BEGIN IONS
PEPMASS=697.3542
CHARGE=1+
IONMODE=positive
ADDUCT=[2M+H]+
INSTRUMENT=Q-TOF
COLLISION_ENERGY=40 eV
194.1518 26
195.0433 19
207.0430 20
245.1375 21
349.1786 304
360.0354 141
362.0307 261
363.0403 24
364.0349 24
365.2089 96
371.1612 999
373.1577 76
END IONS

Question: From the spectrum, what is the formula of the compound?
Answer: C15H28N2O5S
Question: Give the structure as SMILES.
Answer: CC(C)(C)C1OCCCC1CNS(=O)(=O)N1CCCC1C(=O)O
